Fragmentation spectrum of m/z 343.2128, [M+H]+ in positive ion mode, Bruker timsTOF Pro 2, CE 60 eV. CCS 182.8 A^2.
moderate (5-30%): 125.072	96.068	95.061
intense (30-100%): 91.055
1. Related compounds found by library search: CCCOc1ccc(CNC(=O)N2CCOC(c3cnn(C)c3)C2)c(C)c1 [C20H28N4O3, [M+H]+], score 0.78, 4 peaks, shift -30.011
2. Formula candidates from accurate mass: C19H26N4O2 (-0.2 ppm), C16H30ClF3N2 (+1.6 ppm), C15H32ClFN2O3 (-8.8 ppm); 31 CHNOPSFCl formulas within 10 ppm
3. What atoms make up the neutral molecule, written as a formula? C19H26N4O2
4. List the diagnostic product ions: 91.055 = benzyl/tropylium
5. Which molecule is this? 1-benzyl-N-[2-hydroxy-1-(1-methyl-1H-pyrazol-5-yl)ethyl]piperidine-4-carboxamide
6. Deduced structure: O=C(NC(CO)c1ccnn1C)C1CCN(Cc2ccccc2)CC1
